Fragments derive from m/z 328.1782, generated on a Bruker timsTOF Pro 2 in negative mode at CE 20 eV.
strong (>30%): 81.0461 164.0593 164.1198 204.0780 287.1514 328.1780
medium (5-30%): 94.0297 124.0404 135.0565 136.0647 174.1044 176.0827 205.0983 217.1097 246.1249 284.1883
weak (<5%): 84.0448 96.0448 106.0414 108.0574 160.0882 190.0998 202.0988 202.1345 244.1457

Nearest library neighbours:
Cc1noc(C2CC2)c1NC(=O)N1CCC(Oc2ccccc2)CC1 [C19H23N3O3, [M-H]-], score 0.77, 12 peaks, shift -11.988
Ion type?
[M-H]-
Which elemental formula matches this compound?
C17H23N5O2
Write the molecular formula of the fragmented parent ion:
C17H22N5O2-
Note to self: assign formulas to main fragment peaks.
287.1514 C15H19N4O2-; 204.0780 C10H10N3O2-; 81.0461 C4H5N2-
Write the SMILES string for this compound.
Cc1cnn(C2CCCN(C(=O)Nc3c(C)noc3C3CC3)C2)c1
